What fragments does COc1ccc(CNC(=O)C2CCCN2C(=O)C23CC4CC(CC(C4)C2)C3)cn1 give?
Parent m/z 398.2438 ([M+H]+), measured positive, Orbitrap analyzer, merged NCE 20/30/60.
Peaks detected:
faint [below 5%]: 93.069; 107.085; 122.060
moderate [5-30%]: 232.170
intense [above 30% of base peak]: 135.117; 260.165
